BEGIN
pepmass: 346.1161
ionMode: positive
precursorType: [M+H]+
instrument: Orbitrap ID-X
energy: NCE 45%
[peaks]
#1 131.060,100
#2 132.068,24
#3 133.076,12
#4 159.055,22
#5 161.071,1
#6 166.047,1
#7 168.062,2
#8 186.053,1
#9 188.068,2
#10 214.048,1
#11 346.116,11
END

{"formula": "C18H14F3N3O", "smiles": "C1Cc2c(cccc2C(F)(F)F)N1C(=O)Cc1c[nH]c2ncccc12"}
